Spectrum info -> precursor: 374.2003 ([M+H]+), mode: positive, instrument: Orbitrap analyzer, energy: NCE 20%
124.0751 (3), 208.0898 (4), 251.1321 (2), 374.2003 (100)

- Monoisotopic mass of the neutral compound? 373.1936
- What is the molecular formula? C19H27N5OS
- Write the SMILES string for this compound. n1coc(C(C)C)c1CN1CCN(c2cc(C3CC3)nc(SC)n2)CC1
